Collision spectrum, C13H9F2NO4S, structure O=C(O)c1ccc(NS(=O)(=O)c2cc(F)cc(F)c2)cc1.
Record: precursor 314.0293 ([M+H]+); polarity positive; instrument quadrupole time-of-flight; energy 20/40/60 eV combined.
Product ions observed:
picco 65.0382 int. 5 | picco 80.0500 int. 7 | picco 81.0337 int. 19 | picco 90.0342 int. 8 (C6H4N+) | picco 91.0420 int. 26 (C6H5N+) | picco 92.0256 int. 9 (C6H4O+) | picco 92.0496 int. 31 (C6H6N+) | picco 93.0573 int. 22 (C6H7N+) | picco 108.0450 int. 43 | picco 119.0369 int. 28 (C7H5NO+) | picco 120.0456 int. 18 | picco 122.0232 int. 2 | picco 136.0397 int. 34 (C7H6NO2+) | picco 137.0471 int. 56 (C7H7NO2+) | picco 296.0200 int. 30 (C13H8F2NO3S+) | picco 314.0298 int. 100 (C13H10F2NO4S+)
Collision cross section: 172.9
